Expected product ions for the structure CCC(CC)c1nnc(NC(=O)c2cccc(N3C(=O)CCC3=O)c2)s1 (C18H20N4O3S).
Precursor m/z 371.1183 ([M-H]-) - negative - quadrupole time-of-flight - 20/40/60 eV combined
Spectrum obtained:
strong (>30%): 242.0578 371.1187 [C18H19N4O3S-]
medium (5-30%): 170.0365 98.0254 [C4H4NO2-]
weak (<5%): 214.0624 198.0684 160.0520
